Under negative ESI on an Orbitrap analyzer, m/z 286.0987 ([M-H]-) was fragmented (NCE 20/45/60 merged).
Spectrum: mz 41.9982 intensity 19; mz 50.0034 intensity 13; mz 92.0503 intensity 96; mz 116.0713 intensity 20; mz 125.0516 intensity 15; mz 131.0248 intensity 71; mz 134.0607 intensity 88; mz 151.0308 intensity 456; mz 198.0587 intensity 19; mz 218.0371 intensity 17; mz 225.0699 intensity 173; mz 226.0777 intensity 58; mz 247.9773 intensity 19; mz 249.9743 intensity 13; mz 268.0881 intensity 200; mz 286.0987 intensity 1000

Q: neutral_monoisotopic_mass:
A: 287.1070
Q: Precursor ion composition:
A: C15H13FN3O2-
Q: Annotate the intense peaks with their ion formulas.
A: 268.0881 C15H11FN3O-; 226.0777 C13H9FN3-; 151.0308 C7H4FN2O-; 134.0607 C8H8NO-; 131.0248 C7H3N2O-; 92.0503 C6H6N-
Q: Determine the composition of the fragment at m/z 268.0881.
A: C15H11FN3O-
Q: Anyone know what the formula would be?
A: C15H14FN3O2
Q: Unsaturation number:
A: 10
Q: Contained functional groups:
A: amide, aniline nitrogen, benzene ring, aryl fluoride
Q: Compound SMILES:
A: CC(=O)Nc1ccc(C(=O)Nc2ccc(F)cc2N)cc1
